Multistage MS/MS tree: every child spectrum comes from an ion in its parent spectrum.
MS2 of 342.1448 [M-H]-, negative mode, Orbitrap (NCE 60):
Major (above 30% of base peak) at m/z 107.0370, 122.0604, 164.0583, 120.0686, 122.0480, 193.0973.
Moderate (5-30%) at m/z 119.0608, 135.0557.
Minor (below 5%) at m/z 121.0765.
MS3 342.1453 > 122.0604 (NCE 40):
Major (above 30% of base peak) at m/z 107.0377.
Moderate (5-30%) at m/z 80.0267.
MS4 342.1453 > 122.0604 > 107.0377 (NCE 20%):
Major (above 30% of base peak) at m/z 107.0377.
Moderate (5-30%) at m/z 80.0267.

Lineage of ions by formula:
C18H20N3O4- -(C11H12N2O3)-> C7H8NO- -(CH3)-> C6H5NO-
Q: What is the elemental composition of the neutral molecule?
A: C18H21N3O4
Q: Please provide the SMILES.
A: CCOC(=O)c1cc(NC(=O)Nc2cccc(OC)c2)c(C)nc1C
